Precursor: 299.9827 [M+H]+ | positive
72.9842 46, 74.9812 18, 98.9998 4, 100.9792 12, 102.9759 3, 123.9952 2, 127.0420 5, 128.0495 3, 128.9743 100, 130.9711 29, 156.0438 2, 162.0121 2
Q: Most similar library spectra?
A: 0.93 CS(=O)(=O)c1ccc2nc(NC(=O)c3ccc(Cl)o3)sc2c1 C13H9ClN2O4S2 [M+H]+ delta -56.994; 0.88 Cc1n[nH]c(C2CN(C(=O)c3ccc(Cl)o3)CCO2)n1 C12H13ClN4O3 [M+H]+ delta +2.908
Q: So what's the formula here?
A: C12H7Cl2NO4
Q: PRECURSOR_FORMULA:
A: C12H8Cl2NO4+
Q: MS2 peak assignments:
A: 128.9743 C5H2ClO2+; 100.9792 C4H2ClO+; 72.9842 C3H2Cl+
Q: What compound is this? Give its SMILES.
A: Clc1ccc(C(=O)Nc2cc(Cl)cc(C(=O)O)c2)o1
Q: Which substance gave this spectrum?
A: 3-chloro-5-(5-chlorofuran-2-amido)benzoic acid
Q: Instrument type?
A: Bruker timsTOF Pro 2
Q: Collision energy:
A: 60 eV
Q: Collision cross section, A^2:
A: 166.4
